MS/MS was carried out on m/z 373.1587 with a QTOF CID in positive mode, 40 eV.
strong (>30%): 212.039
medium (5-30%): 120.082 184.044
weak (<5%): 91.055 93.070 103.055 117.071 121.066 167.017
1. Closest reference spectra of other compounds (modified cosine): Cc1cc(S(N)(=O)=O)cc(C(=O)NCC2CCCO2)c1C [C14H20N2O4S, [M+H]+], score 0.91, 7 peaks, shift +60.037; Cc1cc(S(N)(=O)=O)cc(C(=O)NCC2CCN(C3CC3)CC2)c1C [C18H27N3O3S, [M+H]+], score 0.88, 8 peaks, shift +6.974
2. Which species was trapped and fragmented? [M+H]+
3. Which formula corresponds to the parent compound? C20H24N2O3S
4. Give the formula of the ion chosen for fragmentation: C20H25N2O3S+
5. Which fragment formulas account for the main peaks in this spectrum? 212.039 C9H10NO3S+, 184.044 C8H10NO2S+, 120.082 C8H10N+, 91.055 C7H7+
6. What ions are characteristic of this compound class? 91.055 = benzyl/tropylium
7. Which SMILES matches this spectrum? Cc1cc(S(N)(=O)=O)cc(C(=O)N2CCCCC2c2ccccc2)c1C
